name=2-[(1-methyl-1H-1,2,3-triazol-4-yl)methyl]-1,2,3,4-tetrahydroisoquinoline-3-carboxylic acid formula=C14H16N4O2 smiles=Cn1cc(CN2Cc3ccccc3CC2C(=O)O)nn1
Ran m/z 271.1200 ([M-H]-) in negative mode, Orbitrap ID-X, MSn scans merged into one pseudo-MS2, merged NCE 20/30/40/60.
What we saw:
S (above 30% of base peak) at m/z 176.072 271.121.
M (5-30%) at m/z 83.061 130.066.
W (below 5%) at m/z 105.071 128.051 132.082 174.056.
